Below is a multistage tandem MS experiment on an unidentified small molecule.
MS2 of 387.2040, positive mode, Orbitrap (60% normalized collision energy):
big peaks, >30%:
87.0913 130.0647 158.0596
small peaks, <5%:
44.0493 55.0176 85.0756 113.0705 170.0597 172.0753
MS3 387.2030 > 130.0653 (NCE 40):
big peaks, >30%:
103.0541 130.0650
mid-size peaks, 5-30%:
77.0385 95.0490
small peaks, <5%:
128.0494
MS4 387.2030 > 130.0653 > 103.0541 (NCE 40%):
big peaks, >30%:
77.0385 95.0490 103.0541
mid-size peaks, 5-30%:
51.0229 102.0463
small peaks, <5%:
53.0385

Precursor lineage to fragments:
C20H27N4O4+ -(C11H19N3O4)-> C9H8N+ -(CHN)-> C8H7+
What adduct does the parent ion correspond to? [M+H]+
Molecular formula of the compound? C20H26N4O4
Putative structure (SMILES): c1cccc2[nH]cc(CCC(=O)N3CCN(C(=O)NC(C)C(=O)OC)CC3)c12
